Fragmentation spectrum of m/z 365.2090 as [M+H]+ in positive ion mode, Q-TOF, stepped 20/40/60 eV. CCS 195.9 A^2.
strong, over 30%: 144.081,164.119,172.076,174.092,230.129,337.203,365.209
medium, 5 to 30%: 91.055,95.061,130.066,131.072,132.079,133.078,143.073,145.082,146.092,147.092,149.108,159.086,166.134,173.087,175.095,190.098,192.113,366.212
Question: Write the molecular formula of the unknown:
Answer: C20H24N6O
Question: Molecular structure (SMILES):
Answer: Cc1cccc(-n2nnc(C(=O)N3CCCC(c4cc(C)n[nH]4)C3)c2C)c1
Question: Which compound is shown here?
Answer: 1-[5-methyl-1-(3-methylphenyl)-1H-1,2,3-triazole-4-carbonyl]-3-(3-methyl-1H-pyrazol-5-yl)piperidine
